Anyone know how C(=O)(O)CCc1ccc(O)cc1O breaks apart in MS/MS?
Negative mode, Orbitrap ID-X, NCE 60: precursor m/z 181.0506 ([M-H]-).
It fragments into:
41.0028	100
65.0390	7
93.0338	7
93.0703	21
95.0496	19
109.0288	15
121.0288	52
137.0600	27
